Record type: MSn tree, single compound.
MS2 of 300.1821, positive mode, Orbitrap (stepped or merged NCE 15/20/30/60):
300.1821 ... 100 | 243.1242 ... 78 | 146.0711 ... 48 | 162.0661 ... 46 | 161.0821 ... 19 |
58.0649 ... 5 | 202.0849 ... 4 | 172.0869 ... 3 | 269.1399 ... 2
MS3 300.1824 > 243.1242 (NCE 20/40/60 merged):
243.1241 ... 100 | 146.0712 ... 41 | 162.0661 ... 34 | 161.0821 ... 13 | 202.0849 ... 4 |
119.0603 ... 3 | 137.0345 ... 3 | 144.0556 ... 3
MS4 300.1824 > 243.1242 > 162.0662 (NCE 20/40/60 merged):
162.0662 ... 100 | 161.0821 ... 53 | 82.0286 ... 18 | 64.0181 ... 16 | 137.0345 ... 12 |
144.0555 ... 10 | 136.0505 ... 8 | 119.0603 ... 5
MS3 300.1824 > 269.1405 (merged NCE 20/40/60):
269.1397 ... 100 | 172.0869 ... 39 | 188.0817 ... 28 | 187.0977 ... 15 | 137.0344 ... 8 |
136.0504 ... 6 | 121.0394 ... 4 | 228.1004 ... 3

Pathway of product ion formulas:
C16H22N5O+ -(C3H7N)-> C13H15N4O+ -(C5H7N)-> C8H8N3O+
C16H22N5O+ -(CH5N)-> C15H17N4O+
ADDUCT: [M+H]+
FORMULA: C16H21N5O
SMILES: C1(Cc2nc(-c3ccc(N4CCN(C)CC4)nc3)no2)CC1
